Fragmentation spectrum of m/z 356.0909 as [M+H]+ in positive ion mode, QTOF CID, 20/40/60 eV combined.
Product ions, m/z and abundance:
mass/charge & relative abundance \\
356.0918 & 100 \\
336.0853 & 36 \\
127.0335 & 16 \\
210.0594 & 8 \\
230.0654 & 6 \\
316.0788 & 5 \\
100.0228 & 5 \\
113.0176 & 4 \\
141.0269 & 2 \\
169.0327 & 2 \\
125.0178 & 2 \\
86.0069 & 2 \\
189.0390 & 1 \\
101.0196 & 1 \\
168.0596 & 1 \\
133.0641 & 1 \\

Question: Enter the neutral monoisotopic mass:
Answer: 355.0827
Question: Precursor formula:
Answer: C13H13F3N7S+
Question: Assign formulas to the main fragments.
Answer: 336.0853 C13H12F2N7S+; 316.0788 C13H11FN7S+; 230.0654 C8H7F3N5+; 210.0594 C8H6F2N5+; 127.0335 C5H7N2S+
Question: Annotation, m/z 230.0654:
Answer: C8H7F3N5+
Question: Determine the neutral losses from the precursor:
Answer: FH (hydrogen fluoride) to 336.0853
Question: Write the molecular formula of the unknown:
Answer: C13H12F3N7S
Question: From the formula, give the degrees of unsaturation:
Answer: 10
Question: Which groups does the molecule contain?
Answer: aniline nitrogen; piperazine; thiazole; trifluoromethyl
Question: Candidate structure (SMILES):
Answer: c1cc2nnc(C(F)(F)F)n2nc1N1CCN(c2nccs2)CC1
